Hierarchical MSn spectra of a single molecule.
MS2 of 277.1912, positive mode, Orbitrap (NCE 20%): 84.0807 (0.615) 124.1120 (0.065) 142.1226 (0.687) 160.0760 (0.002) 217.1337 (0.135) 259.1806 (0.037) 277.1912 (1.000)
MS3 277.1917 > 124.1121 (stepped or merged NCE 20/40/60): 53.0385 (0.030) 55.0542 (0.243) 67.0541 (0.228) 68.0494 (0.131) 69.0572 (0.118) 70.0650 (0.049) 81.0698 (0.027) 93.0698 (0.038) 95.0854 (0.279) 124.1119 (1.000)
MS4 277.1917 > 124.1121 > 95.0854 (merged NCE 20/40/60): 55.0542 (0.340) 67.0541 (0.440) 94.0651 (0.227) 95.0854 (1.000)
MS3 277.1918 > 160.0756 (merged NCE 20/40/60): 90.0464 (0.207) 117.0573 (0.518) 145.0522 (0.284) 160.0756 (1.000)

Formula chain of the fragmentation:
C16H25N2O2+ -(C8H11NO2)-> C8H14N+ -(CH3N)-> C7H11+
C16H25N2O2+ -(C6H15NO)-> C10H10NO+
Adduct	[M+H]+
Formula	C16H24N2O2
Smiles	Cc1ccccc1NC(=O)CN1CCCC1CC(C)O
